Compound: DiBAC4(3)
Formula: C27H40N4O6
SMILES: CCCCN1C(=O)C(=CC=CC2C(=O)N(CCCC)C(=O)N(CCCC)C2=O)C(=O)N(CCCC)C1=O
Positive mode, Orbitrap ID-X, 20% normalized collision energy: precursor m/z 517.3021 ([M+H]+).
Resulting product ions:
mz,intensity
253.155,21
265.155,75
277.155,999
517.302,52
